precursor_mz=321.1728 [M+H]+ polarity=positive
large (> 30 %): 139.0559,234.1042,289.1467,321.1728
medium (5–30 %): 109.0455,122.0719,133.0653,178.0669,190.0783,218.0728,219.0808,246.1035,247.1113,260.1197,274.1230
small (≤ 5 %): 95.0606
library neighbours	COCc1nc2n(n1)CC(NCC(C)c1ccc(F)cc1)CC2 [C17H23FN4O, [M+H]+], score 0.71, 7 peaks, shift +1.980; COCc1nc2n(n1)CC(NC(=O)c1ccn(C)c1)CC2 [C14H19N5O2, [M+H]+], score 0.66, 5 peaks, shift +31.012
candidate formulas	C16H21FN4O2 (+2.1 ppm), C16H29FOS2 (+3.6 ppm), C10H23F3N4O4 (-5.0 ppm), C18H24O5 (+9.8 ppm); 28 CHNOPSFCl formulas within 10 ppm
formula	C16H21FN4O2
diagnostic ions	109.0455 = fluorobenzyl
groups	methoxy, secondary amine, benzene ring, aryl fluoride
smiles	COCc1nc2n(n1)CC(NCc1cccc(OC)c1F)CC2
name	N-[(2-fluoro-3-methoxyphenyl)methyl]-2-(methoxymethyl)-5H,6H,7H,8H-[1,2,4]triazolo[1,5-a]pyridin-6-amine
instrument	Bruker timsTOF Pro 2
collision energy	20/40/60 eV combined
ccs	174.8
